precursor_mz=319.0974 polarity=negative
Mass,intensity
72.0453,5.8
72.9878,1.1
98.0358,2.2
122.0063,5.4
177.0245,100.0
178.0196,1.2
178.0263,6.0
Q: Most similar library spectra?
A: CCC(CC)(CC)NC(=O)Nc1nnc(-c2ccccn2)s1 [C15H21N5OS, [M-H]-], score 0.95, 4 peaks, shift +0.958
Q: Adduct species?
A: [M-H]-
Q: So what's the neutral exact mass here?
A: 320.1055
Q: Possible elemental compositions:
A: C13H16N6O2S (-2.7 ppm), C10H22FO8P (+3.3 ppm), C8H14ClFN10O (+6.9 ppm); 70 CHNOPSFCl formulas within 10 ppm
Q: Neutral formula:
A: C13H16N6O2S
Q: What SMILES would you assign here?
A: CNC(=O)CCN(C)C(=O)Nc1nnc(-c2ccccn2)s1
Q: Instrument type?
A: Bruker timsTOF Pro 2
Q: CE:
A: 40 eV
Q: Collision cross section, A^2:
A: 177.4
